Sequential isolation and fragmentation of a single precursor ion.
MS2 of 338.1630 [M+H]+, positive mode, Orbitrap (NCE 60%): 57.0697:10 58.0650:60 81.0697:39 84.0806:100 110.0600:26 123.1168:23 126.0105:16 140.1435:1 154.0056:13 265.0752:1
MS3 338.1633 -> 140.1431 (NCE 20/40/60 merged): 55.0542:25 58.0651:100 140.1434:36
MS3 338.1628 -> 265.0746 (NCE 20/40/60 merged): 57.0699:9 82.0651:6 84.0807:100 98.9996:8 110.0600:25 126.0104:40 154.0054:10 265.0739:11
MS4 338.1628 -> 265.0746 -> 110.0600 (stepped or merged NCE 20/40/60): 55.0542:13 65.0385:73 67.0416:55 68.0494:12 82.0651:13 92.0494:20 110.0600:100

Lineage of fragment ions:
C17H25ClN3O2+ -(C8H7ClN2O2)-> C9H18N+
C17H25ClN3O2+ -(C4H11N)-> C13H14ClN2O2+ -(C7H6ClNO)-> C6H8NO+
1. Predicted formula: C17H24ClN3O2
2. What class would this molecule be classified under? Carboxylic acids and derivatives / Amino acids, peptides, and analogues
3. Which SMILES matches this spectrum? CC1(C)CC(NC(=O)C(=O)Nc2ccc(Cl)cc2)CC(C)(C)N1
